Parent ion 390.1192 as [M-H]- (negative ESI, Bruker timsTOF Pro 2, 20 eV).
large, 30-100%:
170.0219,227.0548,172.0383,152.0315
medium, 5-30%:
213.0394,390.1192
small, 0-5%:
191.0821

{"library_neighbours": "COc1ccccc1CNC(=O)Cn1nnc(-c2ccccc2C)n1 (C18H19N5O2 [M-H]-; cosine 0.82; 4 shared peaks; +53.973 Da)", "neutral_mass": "391.1256", "candidate_formulas": "C14H22ClN5O6 (+1.6 ppm), C18H16F3N5O2 (+2.2 ppm), C13H30NO6PS2 (+3.2 ppm), C15H20ClF6N3 (+3.8 ppm), C19H22ClN3O4 (-8.7 ppm); 128 CHNOPSFCl formulas within 10 ppm", "formula": "C18H16F3N5O2", "fragments": "227.0548 C9H6F3N4-; 213.0394 C8H4F3N4-", "groups": "amide; methoxy; benzene ring; trifluoromethyl", "smiles": "COc1ccccc1CNC(=O)Cn1nnc(-c2cccc(C(F)(F)F)c2)n1"}
